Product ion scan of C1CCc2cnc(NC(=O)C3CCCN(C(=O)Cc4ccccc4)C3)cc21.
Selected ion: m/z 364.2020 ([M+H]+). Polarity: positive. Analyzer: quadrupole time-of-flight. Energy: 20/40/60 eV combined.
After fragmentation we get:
strong (>30%): 364.2036 112.0762 135.0921
medium (5-30%): 84.0815 91.0549 228.1503 118.0657 230.1179 202.1233
weak (<5%): 147.0923 246.1607
